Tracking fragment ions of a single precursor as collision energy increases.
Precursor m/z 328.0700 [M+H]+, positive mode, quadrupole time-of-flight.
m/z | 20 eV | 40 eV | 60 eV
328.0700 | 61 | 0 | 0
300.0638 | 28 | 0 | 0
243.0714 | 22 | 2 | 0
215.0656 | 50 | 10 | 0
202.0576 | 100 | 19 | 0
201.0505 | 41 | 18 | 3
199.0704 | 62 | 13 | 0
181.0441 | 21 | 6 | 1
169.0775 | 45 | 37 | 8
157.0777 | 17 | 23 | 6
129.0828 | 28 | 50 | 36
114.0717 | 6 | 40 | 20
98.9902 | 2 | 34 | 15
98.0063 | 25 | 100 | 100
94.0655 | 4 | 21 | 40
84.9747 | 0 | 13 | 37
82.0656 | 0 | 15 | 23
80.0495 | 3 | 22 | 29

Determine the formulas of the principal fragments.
243.0714 C9H12FN4OS+; 199.0704 C9H12FN2S+; 181.0441 C8H9N2OS+; 157.0777 C7H10FN2O+; 129.0828 C6H10FN2+; 114.0717 C6H9FN+; 98.0063 C4H4NS+; 94.0655 C6H8N+
State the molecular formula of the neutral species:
C12H14FN5OS2
Translate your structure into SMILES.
O=C(NCC1CC(F)CN1Cc1nccs1)c1cnns1
